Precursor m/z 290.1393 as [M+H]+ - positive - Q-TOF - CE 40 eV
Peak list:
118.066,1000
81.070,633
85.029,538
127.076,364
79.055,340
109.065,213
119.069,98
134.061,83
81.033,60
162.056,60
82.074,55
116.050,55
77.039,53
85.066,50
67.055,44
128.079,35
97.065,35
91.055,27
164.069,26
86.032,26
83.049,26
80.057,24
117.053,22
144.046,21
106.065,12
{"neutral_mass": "289.1314", "precursor_ion": "C16H20NO4+", "fragments": "134.061 C8H8NO+; 127.076 C7H11O2+; 118.066 C8H8N+; 109.065 C7H9O+; 85.029 C4H5O2+; 81.070 C6H9+; 81.033 C5H5O+; 79.055 C6H7+", "diagnostic_ions": "77.039 = phenyl", "formula": "C16H19NO4", "rdbe": "8", "groups": "carboxylic acid; amide; benzene ring", "smiles": "O=C(O)C1CN(C(=O)CCC2CCCO2)c2ccccc21"}
